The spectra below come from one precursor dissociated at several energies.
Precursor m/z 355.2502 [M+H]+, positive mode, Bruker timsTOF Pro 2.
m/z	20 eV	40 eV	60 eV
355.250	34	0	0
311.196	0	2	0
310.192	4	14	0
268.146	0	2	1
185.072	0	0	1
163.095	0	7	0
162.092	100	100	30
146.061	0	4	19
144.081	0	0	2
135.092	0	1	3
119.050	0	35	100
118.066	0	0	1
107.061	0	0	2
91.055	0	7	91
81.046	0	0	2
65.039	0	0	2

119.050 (C8H7O+) becomes the base peak at high energy, while 162.092 (C10H12NO+) holds that role at low energy.
Q: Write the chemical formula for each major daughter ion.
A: 310.192 C19H24N3O+; 162.092 C10H12NO+; 146.061 C9H8NO+; 119.050 C8H7O+; 91.055 C7H7+
Q: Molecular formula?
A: C21H30N4O
Q: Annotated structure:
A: CCCn1nccc1C1CCN(C(=O)c2ccccc2CN(C)C)CC1
Q: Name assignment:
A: dimethyl({2-[4-(1-propyl-1H-pyrazol-5-yl)piperidine-1-carbonyl]phenyl}methyl)amine
